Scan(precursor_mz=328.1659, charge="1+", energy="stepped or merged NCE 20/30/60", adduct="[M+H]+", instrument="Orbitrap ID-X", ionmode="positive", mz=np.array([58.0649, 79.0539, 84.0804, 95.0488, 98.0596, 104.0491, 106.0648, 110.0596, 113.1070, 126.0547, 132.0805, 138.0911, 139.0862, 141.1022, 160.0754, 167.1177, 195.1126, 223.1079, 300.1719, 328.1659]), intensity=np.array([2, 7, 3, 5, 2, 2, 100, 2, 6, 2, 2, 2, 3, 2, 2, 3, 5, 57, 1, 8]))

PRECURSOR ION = C18H22N3O3+
FORMULA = C18H21N3O3
RDBE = 10
GROUPS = amide; lactam; benzene ring; piperazine
SMILES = O=C(C1CC(=O)N(c2ccccc2)C1)N1CCN(C2CC2)C(=O)C1
